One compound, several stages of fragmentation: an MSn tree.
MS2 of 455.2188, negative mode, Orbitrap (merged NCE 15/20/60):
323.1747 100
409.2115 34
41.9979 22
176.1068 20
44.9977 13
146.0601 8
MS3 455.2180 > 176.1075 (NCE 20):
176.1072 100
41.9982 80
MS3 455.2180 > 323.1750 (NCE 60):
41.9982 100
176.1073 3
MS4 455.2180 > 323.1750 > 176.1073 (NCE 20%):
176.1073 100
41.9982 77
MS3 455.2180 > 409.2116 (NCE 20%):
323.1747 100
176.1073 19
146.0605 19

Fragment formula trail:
C25H31N2O6- -(C14H17NO5)-> C11H14NO-
C25H31N2O6- -(C5H8O4)-> C20H23N2O2- -(C9H9NO)-> C11H14NO-
C25H31N2O6- -(CH2O2)-> C24H29N2O4-
adduct: [M+HCOO]-
formula: C24H30N2O4
smiles: COC(=O)CCNC(=O)C(Cc1ccccc1)NC(=O)c1ccc(C(C)(C)C)cc1
